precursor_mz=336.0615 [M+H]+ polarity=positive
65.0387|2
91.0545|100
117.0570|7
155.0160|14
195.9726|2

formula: C12H12F3N3O3S
fragments: 155.0160 C7H7O2S+; 91.0545 C7H7+
rdbe: 7
smiles: Cc1ccc(S(=O)(=O)NC(C)c2nc(C(F)(F)F)no2)cc1
name: 4-methyl-N-{1-[3-(trifluoromethyl)-1,2,4-oxadiazol-5-yl]ethyl}benzene-1-sulfonamide
instrument: Bruker timsTOF Pro 2
collision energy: 40 eV
ccs: 166.7
